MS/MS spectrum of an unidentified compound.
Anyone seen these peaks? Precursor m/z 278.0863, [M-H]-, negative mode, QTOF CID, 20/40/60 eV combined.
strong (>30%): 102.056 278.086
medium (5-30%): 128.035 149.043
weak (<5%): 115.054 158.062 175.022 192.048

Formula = C14H17NO3S
Smiles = CC(CNC(=O)C1SCCc2ccccc21)C(=O)O
Name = 3-[(3,4-dihydro-1H-2-benzothiopyran-1-yl)formamido]-2-methylpropanoic acid
